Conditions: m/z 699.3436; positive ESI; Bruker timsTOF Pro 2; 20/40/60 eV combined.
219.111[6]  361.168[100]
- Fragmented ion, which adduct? [2M+Na]+
- What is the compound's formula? C16H26N4O2S
- Which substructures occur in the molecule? amide, urea, thiazole
- Resolved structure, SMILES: Cc1ncc(CN(C)C(=O)NCCC(=O)N2CCCCCC2)s1
